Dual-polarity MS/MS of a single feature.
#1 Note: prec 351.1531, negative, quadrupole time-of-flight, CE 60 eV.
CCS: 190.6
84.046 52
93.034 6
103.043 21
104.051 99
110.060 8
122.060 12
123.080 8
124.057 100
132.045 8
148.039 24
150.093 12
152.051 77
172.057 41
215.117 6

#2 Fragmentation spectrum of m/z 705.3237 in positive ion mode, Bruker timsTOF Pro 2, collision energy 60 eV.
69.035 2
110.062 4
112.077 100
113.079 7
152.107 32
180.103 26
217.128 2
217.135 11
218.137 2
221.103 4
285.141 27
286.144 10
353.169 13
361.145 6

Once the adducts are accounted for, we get 352.1604 from 351.1531 as [M-H]-, 352.1582 from 705.3237 as [2M+H]+.
Question: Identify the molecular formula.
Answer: C18H22F2N2O3
Question: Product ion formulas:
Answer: from the [M-H]- precursor, 172.057 C11H7FN-; 152.051 C11H6N-; 124.057 C7H7FN-; 104.051 C7H6N-; 84.046 C4H6NO-
Question: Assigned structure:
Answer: O=C(Nc1ccc(C)c(OC(F)F)c1)C1CCN(C(=O)C2CC2)CC1
